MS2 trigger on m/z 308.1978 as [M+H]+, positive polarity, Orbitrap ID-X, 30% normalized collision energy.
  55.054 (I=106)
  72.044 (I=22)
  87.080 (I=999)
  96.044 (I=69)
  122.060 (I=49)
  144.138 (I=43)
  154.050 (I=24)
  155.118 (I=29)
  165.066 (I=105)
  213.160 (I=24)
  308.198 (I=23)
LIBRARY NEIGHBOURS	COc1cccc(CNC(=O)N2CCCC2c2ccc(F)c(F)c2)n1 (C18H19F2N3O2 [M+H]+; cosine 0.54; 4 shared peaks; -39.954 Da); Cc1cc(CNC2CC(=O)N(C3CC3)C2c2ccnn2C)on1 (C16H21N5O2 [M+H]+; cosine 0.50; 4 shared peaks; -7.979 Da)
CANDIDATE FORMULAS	C9H25N9OS (+0.8 ppm), C16H25N3O3 (+3.0 ppm), C14H27F2N3S (+3.7 ppm); 6 CHNOPSFCl formulas within 5 ppm
FORMULA	C16H25N3O3
FRAGMENTS	165.066 C8H9N2O2+; 122.060 C7H8NO+; 96.044 C5H6NO+; 87.080 C5H11O+; 55.054 C4H7+
RDBE	6
SMILES	COCC(C)(C)C(=O)N1CCCC(c2noc(C3CC3)n2)C1
